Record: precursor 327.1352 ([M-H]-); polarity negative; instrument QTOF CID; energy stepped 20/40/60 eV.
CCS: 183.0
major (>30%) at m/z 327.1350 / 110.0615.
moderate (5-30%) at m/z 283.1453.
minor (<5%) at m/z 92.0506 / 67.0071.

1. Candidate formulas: C18H20N2O4 (+0.5 ppm), C18H26ClFS (-0.9 ppm), C8H19ClF2N10 (-7.9 ppm), C21H22ClF (+9.4 ppm); 52 CHNOPSFCl formulas within 10 ppm
2. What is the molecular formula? C18H20N2O4
3. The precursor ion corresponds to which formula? C18H19N2O4-
4. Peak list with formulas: 283.1453 C17H19N2O2-, 110.0615 C6H8NO-
5. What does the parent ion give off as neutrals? CO2 (carbon dioxide) to 283.1453
6. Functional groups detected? carboxylic acid, amide, benzene ring, pyrrolidine
7. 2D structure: CC(C)c1cc(C(=O)N2C(C(=O)O)CCC2c2ccccc2)no1
